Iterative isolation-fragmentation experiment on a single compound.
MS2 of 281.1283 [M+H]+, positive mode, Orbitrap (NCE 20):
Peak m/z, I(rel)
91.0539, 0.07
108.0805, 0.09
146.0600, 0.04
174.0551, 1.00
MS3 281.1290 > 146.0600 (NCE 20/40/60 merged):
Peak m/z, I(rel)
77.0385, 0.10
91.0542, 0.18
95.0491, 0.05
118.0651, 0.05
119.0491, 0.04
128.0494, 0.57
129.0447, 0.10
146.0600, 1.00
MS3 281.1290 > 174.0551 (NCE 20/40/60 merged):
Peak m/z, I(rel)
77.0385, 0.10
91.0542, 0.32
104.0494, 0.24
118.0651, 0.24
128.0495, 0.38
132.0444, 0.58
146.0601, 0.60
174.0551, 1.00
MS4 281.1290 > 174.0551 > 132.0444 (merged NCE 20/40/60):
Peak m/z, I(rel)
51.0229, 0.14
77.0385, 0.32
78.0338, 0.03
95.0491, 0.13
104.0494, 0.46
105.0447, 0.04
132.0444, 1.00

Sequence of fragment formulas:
C17H17N2O2+ -(C8H9NO)-> C9H8NO+
C17H17N2O2+ -(C7H9N)-> C10H8NO2+ -(C2H2O)-> C8H6NO+
Question: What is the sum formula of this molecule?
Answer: C17H16N2O2
Question: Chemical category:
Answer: Indolyl carboxylic acids and derivatives
Question: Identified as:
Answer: (benzylamino)(1H-indol-3-yl)acetic acid
Question: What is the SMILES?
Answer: O=C(O)C(NCc1ccccc1)c1c[nH]c2ccccc12
